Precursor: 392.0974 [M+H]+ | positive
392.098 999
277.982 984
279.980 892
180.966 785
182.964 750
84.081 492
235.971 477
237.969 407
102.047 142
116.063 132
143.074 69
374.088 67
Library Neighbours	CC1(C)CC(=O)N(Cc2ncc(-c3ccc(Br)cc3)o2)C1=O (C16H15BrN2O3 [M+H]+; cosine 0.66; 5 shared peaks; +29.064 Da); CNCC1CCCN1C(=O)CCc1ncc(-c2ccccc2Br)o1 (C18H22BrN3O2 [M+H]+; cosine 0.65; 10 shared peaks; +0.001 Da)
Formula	C18H22BrN3O2
Fragments	374.088 C18H21BrN3O+, 277.982 C12H9BrNO2+, 235.971 C10H7BrNO+, 143.074 C10H9N+, 84.081 C5H10N+
Neutral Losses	H2O (water) to 374.088
Groups	amide; secondary amine; benzene ring; piperidine; aryl bromide
Name	3-[5-(2-bromophenyl)-1,3-oxazol-2-yl]-1-[3-(methylamino)piperidin-1-yl]propan-1-one
Smiles	CNC1CCCN(C(=O)CCc2ncc(-c3ccccc3Br)o2)C1
Instrument	Bruker timsTOF Pro 2
Collision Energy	stepped 20/40/60 eV
Ccs	183.5
